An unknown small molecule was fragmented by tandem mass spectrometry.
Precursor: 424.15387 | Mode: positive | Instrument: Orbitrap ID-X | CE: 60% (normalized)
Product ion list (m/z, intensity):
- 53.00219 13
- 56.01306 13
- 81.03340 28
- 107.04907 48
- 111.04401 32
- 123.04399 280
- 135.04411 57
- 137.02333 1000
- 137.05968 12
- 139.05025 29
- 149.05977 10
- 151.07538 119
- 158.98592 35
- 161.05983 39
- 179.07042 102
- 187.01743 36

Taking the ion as [M+H]+, the neutral mass is 424.15387 - 1.0073 = 423.1466 Da.
formula_candidates=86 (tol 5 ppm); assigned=C19H25N3O6S; error=+0.4 ppm; rdbe=9
Product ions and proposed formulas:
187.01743 C6H7N2O3S+, loss of C13H19NO3
179.07042 C10H11O3+, loss of C9H15N3O3S
161.05983 C10H9O2+, loss of C9H17N3O4S
158.98592 C4H3N2O3S+, loss of C15H23NO3
151.07538 C9H11O2+, loss of C10H15N3O4S
Parts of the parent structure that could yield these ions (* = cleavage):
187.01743 *S(=O)(=O)c1cnn2c1OCCC2
The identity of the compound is CCCOc1ccc(C(=O)NS(=O)(=O)c2cnn3c2OCCC3)c(OCCC)c1, formula C19H25N3O6S.
